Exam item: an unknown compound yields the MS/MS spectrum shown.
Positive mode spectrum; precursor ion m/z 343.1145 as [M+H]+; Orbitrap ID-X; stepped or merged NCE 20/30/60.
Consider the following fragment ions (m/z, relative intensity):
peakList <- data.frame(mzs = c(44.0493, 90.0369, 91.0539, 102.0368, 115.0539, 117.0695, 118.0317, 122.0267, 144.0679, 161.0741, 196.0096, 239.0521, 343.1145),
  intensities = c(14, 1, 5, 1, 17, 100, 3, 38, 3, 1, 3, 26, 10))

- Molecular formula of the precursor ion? C15H23N2O3S2+
- Peak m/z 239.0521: C7H15N2O3S2+
- Class-specific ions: 91.0539 = benzyl/tropylium
- Identify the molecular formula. C15H22N2O3S2
- Annotated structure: C1CC(c2ccccc2)SCCN1C(=O)CN(C)S(C)(=O)=O
